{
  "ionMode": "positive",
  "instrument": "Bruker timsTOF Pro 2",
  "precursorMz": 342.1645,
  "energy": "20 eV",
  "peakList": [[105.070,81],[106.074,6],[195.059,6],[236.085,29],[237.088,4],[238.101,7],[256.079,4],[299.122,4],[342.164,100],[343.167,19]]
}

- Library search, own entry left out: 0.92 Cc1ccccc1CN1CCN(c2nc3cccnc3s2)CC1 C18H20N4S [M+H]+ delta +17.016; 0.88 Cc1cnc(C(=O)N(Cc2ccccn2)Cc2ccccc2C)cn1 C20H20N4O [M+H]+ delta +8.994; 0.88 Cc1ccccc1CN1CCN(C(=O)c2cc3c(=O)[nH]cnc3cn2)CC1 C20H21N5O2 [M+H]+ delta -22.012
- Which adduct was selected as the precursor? [M+H]+
- Candidate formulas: C19H23N3OS (+3.0 ppm), C17H25FNO3P (+4.7 ppm), C12H20FN9S (+7.6 ppm); 44 CHNOPSFCl formulas within 10 ppm
- Which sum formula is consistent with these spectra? C19H23N3OS
- Main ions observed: 238.101 C11H16N3OS+; 236.085 C11H14N3OS+; 105.070 C8H9+
- Candidate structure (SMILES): Cc1ccccc1CN1CCN(C(=O)c2csc(C3CC3)n2)CC1
- Which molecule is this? 1-(2-cyclopropyl-1,3-thiazole-4-carbonyl)-4-[(2-methylphenyl)methyl]piperazine
